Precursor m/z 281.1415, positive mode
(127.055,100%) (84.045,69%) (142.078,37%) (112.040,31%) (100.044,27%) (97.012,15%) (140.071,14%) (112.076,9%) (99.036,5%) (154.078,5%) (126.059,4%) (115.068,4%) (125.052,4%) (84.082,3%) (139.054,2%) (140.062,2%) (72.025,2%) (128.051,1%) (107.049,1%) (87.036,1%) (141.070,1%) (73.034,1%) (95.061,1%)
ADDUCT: [M+H]+
FORMULA: C13H17FN4O2
FRAGMENTS: 142.078 C6H9FN3+; 112.040 C5H6NO2+; 84.045 C4H6NO+
RDBE: 7
SMILES: c1(NCCCN2C(=O)CCC2=O)ncnc(CC)c1F
INSTRUMENT: Bruker timsTOF Pro 2
COLLISION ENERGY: 60 eV
CCS: 164.9
